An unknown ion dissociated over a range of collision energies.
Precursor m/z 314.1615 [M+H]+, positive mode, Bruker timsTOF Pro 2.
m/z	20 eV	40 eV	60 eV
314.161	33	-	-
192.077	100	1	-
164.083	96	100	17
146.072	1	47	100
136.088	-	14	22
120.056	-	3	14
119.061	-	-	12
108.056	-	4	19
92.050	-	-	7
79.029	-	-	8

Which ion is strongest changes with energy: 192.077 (C9H10N3O2+) at the low end, 146.072 (C8H8N3+) at the high end.
fragments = 192.077 C9H10N3O2+, 164.083 C8H10N3O+, 146.072 C8H8N3+, 136.088 C7H10N3+, 120.056 C6H6N3+, 119.061 C7H7N2+, 108.056 C5H6N3+
formula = C16H19N5O2
name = 4-hydroxy-N-[(4-methylpyridin-2-yl)methyl]-1-(pyrimidin-4-yl)pyrrolidine-2-carboxamide
smiles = Cc1ccnc(CNC(=O)C2CC(O)CN2c2ccncn2)c1
